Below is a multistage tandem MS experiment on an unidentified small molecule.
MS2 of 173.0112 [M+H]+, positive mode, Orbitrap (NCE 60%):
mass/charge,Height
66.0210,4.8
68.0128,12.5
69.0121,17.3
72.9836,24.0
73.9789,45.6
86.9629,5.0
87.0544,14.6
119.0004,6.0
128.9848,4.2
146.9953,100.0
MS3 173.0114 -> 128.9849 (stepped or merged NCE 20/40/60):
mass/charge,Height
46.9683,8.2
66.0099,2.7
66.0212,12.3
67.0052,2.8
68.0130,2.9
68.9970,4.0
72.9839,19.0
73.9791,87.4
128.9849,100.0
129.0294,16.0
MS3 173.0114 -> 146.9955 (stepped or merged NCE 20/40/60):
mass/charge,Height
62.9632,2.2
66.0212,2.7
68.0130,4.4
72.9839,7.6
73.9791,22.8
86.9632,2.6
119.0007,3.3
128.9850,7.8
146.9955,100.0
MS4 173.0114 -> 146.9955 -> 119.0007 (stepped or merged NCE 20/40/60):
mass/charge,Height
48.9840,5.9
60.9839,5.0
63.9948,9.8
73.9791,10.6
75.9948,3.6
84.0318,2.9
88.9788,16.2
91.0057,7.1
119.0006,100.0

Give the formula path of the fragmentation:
C6H6ClN2O2+ -(C2H4O)-> C4H2ClN2O+
C6H6ClN2O2+ -(C2H2)-> C4H4ClN2O2+ -(CO)-> C3H4ClN2O+
What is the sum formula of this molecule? C6H5ClN2O2. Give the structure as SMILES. Clc1cc2c(nn1)OCCO2.
